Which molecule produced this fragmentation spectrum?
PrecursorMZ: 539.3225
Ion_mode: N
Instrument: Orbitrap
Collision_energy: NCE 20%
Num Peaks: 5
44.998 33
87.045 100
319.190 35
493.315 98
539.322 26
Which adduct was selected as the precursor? [M+HCOO]-. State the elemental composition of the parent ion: C29H47O9-. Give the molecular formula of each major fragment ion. 493.315 C28H45O7-, 319.190 C19H27O4-, 87.045 C4H7O2-. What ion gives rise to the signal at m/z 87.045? C4H7O2-. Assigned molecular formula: C28H46O7. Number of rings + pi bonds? 6. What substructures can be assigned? ketone; alcohol; steroid-type tetracycle. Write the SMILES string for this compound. CC(C)C(C)(O)CC(O)C(C)(O)C1CCC2(O)C3=CC(=O)C4CC(O)C(O)CC4(C)C3CCC12C. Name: Panuosterone.
